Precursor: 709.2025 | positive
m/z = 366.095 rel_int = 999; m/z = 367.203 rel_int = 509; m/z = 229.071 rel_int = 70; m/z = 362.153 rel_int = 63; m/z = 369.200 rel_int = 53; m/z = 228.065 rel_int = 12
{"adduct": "[2M+Na]+", "formula": "C18H17NO6", "fragments": "366.095 C18H17NNaO6+", "smiles": "CC(Oc1ccc2c(c1)OCO2)C(=O)Nc1ccc2c(c1)OCCO2", "instrument": "Bruker timsTOF Pro 2", "collision_energy": "40 eV", "ccs": "265.2"}
